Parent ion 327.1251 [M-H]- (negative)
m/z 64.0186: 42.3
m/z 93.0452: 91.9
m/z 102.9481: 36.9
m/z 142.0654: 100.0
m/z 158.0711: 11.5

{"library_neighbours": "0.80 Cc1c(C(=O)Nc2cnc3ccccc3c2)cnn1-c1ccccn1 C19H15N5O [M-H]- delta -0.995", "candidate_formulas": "C20H16N4O (-0.1 ppm), C11H25ClN4O3S (-3.7 ppm), C9H19ClF2N8O (-4.5 ppm); 27 CHNOPSFCl formulas within 5 ppm", "formula": "C20H16N4O", "smiles": "c12ccccc1cc(NC(=O)c1cnn(-c3ccccn3)c1C)cc2", "instrument": "Orbitrap ID-X", "collision_energy": "60% (normalized)"}
